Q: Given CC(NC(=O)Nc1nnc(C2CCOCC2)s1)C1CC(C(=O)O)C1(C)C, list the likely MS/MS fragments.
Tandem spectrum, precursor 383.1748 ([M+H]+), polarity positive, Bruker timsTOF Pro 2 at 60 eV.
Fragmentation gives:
low abundance, <5% | 152.0288 67.0542
less abundant, 5-30% | 168.0593 156.0591 140.0278 100.0215 141.0356 109.1010 128.0277 188.0660 166.0439 126.0380 153.0353 142.0432
abundant, >30% | 186.0700 75.0014
